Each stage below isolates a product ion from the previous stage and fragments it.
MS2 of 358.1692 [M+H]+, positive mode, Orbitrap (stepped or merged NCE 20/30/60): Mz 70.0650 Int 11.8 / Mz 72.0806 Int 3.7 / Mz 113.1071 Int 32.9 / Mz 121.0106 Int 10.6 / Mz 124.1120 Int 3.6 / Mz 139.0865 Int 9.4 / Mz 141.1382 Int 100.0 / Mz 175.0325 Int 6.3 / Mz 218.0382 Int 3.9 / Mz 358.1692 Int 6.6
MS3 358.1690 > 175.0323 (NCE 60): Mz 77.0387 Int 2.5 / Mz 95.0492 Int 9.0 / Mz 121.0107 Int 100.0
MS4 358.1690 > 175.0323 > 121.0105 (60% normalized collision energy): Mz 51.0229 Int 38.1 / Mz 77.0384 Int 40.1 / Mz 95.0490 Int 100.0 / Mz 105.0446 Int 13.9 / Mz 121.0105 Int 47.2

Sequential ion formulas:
C18H24N5OS+ -(C9H17N3O)-> C9H7N2S+ -(C2H2N2)-> C7H5S+
Question: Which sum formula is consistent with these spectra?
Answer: C18H23N5OS
Question: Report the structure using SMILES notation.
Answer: O=C(NCc1nnc(-c2ccccc2)s1)N1CCC(N2CCCC2)C1
